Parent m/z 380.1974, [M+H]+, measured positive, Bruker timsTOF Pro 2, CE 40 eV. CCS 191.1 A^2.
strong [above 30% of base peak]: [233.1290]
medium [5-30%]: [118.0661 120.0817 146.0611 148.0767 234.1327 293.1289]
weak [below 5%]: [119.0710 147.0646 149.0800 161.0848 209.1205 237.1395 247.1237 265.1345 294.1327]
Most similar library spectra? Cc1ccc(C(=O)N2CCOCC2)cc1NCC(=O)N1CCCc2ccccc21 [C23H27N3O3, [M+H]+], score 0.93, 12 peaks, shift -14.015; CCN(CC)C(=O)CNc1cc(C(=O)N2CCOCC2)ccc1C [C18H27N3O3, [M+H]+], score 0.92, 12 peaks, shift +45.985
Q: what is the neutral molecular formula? C22H25N3O3
Identify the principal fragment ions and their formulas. 233.1290 C13H17N2O2+; 148.0767 C9H10NO+; 146.0611 C9H8NO+
Functional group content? amide, aniline nitrogen, benzene ring, morpholine
Translate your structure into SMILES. Cc1ccc(C(=O)N2CCOCC2)cc1NCC(=O)N1CCc2ccccc21
Name: 1-(2,3-dihydro-1H-indol-1-yl)-2-{[2-methyl-5-(morpholine-4-carbonyl)phenyl]amino}ethan-1-one
